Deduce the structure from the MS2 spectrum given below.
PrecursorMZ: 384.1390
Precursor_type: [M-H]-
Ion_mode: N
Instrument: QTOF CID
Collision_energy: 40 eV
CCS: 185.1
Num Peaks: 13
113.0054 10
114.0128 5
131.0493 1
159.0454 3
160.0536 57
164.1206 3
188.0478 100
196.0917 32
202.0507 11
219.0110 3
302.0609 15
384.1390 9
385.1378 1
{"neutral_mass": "385.1460", "precursor_ion": "C20H22N3O3S-", "fragments": "302.0609 C14H12N3O3S-, 196.0917 C9H14N3S-, 114.0128 C3H4N3S-", "formula": "C20H23N3O3S", "rdbe": "11", "groups": "phenol, thioether, benzene ring", "smiles": "Cc1c(O)ccc2c(CSc3nnc(C)n3C3CCCCC3)cc(=O)oc12"}
